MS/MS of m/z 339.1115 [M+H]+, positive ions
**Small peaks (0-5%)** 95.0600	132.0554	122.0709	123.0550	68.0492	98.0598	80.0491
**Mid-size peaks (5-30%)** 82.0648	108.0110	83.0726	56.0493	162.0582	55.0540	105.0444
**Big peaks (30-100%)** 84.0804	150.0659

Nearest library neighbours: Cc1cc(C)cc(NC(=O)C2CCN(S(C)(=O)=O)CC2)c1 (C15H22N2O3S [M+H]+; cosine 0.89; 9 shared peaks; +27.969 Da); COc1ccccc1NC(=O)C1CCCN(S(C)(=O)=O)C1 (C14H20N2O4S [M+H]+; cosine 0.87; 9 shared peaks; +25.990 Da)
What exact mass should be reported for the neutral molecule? 338.1049
What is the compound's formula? C14H18N4O4S
Which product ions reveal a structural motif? 84.0804 = tetrahydropyridinium (piperidine type)
Can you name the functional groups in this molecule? sulfonamide; pyridine; piperidine
Annotation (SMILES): Cc1ccc(-c2noc(C3CCN(S(C)(=O)=O)CC3)n2)c(=O)[nH]1
MS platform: Orbitrap ID-X
Energy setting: NCE 60%
